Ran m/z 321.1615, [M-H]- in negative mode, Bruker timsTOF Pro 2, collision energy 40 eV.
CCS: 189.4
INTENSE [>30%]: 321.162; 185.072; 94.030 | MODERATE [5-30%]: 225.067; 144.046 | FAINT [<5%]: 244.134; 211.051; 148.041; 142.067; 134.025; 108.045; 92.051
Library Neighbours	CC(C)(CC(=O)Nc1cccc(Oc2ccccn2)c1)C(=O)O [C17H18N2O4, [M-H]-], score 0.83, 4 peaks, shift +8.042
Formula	C20H22N2O2
Smiles	O=C(CC1CCCC2CC12)Nc1cccc(Oc2ccncc2)c1
